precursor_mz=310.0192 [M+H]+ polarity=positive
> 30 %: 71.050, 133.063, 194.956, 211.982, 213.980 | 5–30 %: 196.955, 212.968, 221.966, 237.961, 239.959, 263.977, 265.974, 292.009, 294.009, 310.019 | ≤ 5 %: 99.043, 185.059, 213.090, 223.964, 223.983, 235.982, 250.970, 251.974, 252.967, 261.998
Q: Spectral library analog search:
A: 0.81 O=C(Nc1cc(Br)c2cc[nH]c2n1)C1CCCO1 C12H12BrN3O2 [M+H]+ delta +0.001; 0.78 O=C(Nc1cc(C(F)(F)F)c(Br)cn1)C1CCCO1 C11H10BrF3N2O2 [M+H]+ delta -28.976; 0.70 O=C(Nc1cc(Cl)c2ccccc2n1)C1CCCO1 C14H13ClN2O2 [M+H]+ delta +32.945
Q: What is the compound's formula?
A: C12H12BrN3O2
Q: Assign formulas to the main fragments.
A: 292.009 C12H11BrN3O+; 263.977 C10H7BrN3O+; 237.961 C8H5BrN3O+; 221.966 C8H5BrN3+; 211.982 C7H7BrN3+; 194.956 C7H4BrN2+; 99.043 C5H7O2+; 71.050 C4H7O+
Q: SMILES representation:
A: C1CCOC1C(=O)Nc1ncc2[nH]ccc2c1Br
Q: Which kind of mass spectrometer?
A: Bruker timsTOF Pro 2
Q: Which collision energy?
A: 40 eV
Q: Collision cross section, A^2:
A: 157.1
